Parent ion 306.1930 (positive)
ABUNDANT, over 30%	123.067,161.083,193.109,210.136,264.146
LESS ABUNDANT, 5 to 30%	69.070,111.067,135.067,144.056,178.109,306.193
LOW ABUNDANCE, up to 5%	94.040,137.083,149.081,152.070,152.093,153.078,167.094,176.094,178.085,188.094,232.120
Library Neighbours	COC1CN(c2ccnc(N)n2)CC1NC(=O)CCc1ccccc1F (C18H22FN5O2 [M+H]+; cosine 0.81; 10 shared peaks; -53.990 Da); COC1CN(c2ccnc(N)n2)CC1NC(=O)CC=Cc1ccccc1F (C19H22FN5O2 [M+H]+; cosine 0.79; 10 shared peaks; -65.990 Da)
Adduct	[M+H]+
Candidate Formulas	C15H23N5O2 (+1.8 ppm), C15H31NOS2 (+3.3 ppm), C13H22F3N5 (+9.8 ppm); 10 CHNOPSFCl formulas within 10 ppm
Formula	C15H23N5O2
Precursor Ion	C15H24N5O2+
Fragments	264.146 C12H18N5O2+; 210.136 C9H16N5O+; 193.109 C9H13N4O+; 161.083 C8H9N4+; 144.056 C8H6N3+; 135.067 C6H7N4+; 123.067 C5H7N4+; 69.070 C5H9+
Smiles	COC1CN(c2ccnc(N)n2)CC1NC(=O)C1CC(C)C1
Name	rac-N-[(3R,4S)-1-(2-aminopyrimidin-4-yl)-4-methoxypyrrolidin-3-yl]-3-methylcyclobutane-1-carboxamide
Instrument	Bruker timsTOF Pro 2
Collision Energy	40 eV
Ccs	182.9
